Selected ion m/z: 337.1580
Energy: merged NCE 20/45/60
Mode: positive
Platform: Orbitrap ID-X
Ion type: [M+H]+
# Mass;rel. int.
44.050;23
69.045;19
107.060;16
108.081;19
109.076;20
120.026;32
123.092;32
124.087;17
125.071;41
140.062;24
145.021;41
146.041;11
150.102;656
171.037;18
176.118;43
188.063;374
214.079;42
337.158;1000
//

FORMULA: C15H18F2N6O
SMILES: Cc1cc(C)nc(N2CCN(c3nc(C(F)F)cc(=O)[nH]3)CC2)n1
